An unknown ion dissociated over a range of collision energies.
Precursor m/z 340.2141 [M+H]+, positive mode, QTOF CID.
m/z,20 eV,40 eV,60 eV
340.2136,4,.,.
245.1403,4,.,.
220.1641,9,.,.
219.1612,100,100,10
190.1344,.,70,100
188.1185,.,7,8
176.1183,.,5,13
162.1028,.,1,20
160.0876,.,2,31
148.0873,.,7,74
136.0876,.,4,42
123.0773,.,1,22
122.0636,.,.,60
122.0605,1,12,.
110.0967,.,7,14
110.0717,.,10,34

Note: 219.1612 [C12H19N4+] is the top peak at low CE, replaced by 190.1344 [C11H16N3+] once the energy is high.
FRAGMENTS	219.1612 C12H19N4+, 190.1344 C11H16N3+, 176.1183 C10H14N3+, 162.1028 C9H12N3+, 160.0876 C9H10N3+, 148.0873 C8H10N3+, 136.0876 C7H10N3+, 122.0605 C7H8NO+
FORMULA	C19H25N5O
SMILES	Cc1cc(C)c(C(=O)N2CC(c3nc(C4CC4)n[nH]3)C(C3CC3)C2)[nH]1
